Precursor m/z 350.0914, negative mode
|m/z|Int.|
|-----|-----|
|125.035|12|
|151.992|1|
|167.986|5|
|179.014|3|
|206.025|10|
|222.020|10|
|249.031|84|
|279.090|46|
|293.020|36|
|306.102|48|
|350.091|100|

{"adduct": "[M-H]-", "candidate_formulas": "C16H18ClN3O4 (+0.3 ppm), C11H20F3NO6S (+6.6 ppm), C14H17ClF3N3O2 (+7.2 ppm); 97 CHNOPSFCl formulas within 10 ppm", "formula": "C16H18ClN3O4", "precursor_ion": "C16H17ClN3O4-", "name": "5-{[3-chloro-4-(2-methylpropoxy)phenyl]carbamoyl}-1-methyl-1H-pyrazole-3-carboxylic acid", "smiles": "CC(C)COc1ccc(NC(=O)c2cc(C(=O)O)nn2C)cc1Cl", "instrument": "Bruker timsTOF Pro 2", "collision_energy": "20 eV", "ccs": "199.3"}
